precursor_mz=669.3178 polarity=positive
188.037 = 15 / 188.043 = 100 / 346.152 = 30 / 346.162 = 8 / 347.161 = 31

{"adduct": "[2M+Na]+", "formula": "C19H21N3O2", "precursor_ion": "C38H42N6NaO4+", "smiles": "COc1ccc(C(=O)N2CC3(CCCC3)C2c2ccccc2)nn1", "name": "2-(6-methoxypyridazine-3-carbonyl)-1-phenyl-2-azaspiro[3.4]octane", "instrument": "Bruker timsTOF Pro 2", "collision_energy": "60 eV", "ccs": "265.6"}
